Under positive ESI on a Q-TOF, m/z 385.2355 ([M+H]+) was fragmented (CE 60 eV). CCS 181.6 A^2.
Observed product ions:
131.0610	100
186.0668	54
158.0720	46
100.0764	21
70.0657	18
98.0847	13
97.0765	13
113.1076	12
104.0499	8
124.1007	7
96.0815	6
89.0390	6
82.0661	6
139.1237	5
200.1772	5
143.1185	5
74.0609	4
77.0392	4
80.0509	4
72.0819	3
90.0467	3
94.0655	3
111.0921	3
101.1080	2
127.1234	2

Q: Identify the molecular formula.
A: C20H28N6O2
Q: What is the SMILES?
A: CN1CCN(CC2CN(C(=O)Cc3ccc(-n4cnnc4)cc3)CCO2)CC1
